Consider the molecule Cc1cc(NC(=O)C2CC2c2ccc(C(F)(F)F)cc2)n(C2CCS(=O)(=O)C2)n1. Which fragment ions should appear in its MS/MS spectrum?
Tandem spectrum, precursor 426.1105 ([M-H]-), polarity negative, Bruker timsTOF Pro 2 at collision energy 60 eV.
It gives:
x <- c(95.0503, 96.0548, 108.0575, 122.0364, 125.0427, 143.0301, 145.0301, 145.0476, 165.0540, 171.0291, 185.0609, 211.0355, 220.0920)
intensity <- c(4, 9, 6, 100, 11, 4, 6, 10, 12, 6, 8, 4, 3)
